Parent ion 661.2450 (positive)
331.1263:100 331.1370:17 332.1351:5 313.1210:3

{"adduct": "[2M+H]+", "neutral_mass": "330.1191", "formula": "C15H17F3N2O3", "instrument": "Bruker timsTOF Pro 2", "collision_energy": "20 eV", "ccs": "236.5"}
